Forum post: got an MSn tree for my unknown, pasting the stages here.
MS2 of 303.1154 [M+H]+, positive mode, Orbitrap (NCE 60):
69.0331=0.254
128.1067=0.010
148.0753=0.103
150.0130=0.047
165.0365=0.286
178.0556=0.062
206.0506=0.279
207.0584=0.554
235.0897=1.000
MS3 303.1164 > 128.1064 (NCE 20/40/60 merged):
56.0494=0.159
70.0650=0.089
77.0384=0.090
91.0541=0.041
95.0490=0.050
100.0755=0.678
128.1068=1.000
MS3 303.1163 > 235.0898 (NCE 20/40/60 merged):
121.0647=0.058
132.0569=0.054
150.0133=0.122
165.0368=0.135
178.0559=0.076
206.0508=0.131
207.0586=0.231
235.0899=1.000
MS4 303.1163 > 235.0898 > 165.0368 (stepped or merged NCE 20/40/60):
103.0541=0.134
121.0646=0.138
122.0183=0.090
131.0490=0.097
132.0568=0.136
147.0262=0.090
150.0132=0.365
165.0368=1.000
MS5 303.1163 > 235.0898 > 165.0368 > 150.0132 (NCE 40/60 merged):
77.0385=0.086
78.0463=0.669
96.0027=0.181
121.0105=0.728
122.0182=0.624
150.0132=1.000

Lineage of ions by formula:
C16H19N2O2S+ -(C4H4O)-> C12H15N2OS+
FORMULA	C16H18N2O2S
SMILES	CCOc1ccc(-c2nc(NC(=O)C3CC3)sc2C)cc1
